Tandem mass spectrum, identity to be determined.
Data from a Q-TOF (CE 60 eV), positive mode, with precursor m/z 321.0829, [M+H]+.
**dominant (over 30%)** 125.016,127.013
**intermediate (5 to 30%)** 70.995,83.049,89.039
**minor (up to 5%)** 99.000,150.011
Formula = C16H17ClN2OS
Smiles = CC1(C(=O)NCc2csc(Cc3ccc(Cl)cc3)n2)CC1
